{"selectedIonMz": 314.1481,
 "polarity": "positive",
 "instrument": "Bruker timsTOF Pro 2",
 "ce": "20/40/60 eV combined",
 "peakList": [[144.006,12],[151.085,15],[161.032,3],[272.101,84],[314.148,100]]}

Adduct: [M+Na]+
Neutral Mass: 291.1583
Formula: C15H21N3O3
Smiles: CC(C)Oc1ncccc1C(=O)NC1CCCCNC1=O
